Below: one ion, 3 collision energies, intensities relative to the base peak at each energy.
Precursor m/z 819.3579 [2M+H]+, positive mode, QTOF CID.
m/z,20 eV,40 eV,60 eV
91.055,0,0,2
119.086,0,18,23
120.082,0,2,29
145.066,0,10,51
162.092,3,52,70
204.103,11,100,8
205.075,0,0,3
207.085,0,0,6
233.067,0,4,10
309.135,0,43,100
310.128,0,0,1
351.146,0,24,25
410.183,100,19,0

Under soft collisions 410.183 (C21H24N5O4+) leads; under hard collisions 309.135 (C17H17N4O2+) leads.
- Peak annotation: 410.183 C21H24N5O4+; 351.146 C19H19N4O3+; 309.135 C17H17N4O2+; 204.103 C12H14NO2+; 162.092 C10H12NO+; 145.066 C10H9O+; 120.082 C8H10N+; 119.086 C9H11+
- From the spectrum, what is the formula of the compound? C21H23N5O4
- Which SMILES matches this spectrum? CC(=O)NC(CC(=O)Nc1cnc2c(c1)c(=O)n(C)c(=O)n2C)c1ccc(C)cc1
